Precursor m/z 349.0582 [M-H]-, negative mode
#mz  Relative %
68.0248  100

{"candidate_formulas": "C17H16ClFN2OS (-0.3 ppm), C9H18Cl2F2N6S (-1.1 ppm), C16H14O9 (+4.8 ppm); 61 CHNOPSFCl formulas within 5 ppm", "formula": "C17H16ClFN2OS", "instrument": "Orbitrap ID-X", "collision_energy": "60% (normalized)"}
